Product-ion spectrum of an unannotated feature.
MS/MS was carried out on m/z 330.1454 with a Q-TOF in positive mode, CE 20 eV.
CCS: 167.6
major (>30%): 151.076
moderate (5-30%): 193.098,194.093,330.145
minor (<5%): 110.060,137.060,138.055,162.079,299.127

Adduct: [M+H]+
Formula: C17H19N3O4
Smiles: n1oc(Cc2c(C)noc2C)nc1Cc1ccc(OC)c(OC)c1
